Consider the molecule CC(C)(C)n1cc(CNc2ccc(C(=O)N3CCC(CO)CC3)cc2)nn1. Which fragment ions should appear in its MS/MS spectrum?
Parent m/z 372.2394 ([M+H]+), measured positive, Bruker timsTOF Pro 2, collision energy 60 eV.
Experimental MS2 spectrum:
91.055	94	C7H7+
92.050	331	C6H6N+
102.035	107	C7H4N+
117.058	97	C8H7N+
118.066	165	C8H8N+
120.045	999	C7H6NO+
128.050	191	C9H6N+
129.057	110	C9H7N+
144.069	126	C9H8N2+
145.077	227	C9H9N2+
173.072	127	C10H9N2O+
201.078	181	C10H9N4O+
